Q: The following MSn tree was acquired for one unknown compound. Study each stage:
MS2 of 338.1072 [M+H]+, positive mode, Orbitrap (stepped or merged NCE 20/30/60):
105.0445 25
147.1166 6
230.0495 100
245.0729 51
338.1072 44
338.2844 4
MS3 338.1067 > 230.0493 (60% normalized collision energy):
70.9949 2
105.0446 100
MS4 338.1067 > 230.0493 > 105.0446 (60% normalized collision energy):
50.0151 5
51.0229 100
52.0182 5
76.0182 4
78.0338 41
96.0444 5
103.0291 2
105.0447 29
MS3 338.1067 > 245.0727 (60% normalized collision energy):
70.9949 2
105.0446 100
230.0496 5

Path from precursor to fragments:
C17H16N5OS+ -(C7H8O)-> C10H8N5S+
C17H16N5OS+ -(C6H5O)-> C11H11N5S+
{"formula": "C17H15N5OS", "smiles": "CCC(Oc1ccccc1)c1nn2c(-c3cccnc3)nnc2s1"}
